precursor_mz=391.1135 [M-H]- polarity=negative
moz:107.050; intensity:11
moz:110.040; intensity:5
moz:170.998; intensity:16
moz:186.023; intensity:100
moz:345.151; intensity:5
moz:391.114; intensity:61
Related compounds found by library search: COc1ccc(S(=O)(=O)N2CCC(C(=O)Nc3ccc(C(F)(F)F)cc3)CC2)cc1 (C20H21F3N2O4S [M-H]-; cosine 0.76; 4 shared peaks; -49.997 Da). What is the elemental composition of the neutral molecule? C19H21FN2O4S. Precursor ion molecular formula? C19H20FN2O4S-. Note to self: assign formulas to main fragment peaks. 186.023 C7H8NO3S-; 110.040 C6H5FN-; 107.050 C7H7O-. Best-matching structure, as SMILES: O=C(Nc1ccc(F)cc1)C1CCN(S(=O)(=O)c2ccc(OC)cc2)CC1. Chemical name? N-(4-fluorophenyl)-1-(4-methoxybenzenesulfonyl)piperidine-4-carboxamide. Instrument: Bruker timsTOF Pro 2. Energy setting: 20/40/60 eV combined. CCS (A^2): 200.7.
